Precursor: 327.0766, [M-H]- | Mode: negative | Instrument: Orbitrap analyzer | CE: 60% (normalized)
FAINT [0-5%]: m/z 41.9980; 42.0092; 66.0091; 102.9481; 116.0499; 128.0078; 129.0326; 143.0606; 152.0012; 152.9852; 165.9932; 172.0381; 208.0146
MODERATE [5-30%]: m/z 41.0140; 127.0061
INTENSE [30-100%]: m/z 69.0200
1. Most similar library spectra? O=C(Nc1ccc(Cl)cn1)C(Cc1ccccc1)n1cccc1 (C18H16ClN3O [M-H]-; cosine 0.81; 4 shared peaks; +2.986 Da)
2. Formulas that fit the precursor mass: C10H18F2N4O2S2 (-0.1 ppm), C15H13ClN6O (-0.2 ppm), C11H22FN2O2PS2 (-1.7 ppm), C13H17F4O3P (-3.9 ppm), C18H11F3N2O (+4.7 ppm); 41 CHNOPSFCl formulas within 5 ppm
3. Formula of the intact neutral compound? C15H13ClN6O
4. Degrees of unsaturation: 12
5. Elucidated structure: O=C(Nc1ccc(Cl)cn1)C(Cc1ccccc1)n1cnnn1
